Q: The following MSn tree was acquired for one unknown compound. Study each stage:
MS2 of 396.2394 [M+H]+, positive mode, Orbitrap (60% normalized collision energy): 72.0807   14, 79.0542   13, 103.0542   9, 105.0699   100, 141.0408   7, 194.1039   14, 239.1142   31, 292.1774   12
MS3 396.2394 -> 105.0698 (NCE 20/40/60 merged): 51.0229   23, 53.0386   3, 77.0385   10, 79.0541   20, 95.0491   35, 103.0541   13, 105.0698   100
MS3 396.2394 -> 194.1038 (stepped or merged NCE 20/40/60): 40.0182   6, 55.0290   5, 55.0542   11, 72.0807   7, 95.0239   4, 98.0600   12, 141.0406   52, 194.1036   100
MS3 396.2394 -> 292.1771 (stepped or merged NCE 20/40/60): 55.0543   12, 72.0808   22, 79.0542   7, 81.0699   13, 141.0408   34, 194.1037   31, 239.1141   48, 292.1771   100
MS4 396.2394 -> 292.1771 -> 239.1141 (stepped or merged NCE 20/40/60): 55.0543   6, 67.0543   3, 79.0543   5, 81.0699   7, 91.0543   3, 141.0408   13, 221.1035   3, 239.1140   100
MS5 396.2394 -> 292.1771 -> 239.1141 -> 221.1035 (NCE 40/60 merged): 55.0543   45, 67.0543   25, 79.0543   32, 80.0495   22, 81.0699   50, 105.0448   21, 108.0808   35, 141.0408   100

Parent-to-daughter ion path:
C22H30N5O2+ -(C14H21N5O2)-> C8H9+
C22H30N5O2+ -(C14H18O)-> C8H12N5O+
C22H30N5O2+ -(C8H8)-> C14H22N5O2+
formula	C22H29N5O2
smiles	O=C(c1nnc(N2CCC3(CCOC3)C2)n1CCc1ccccc1)N1CCCC1
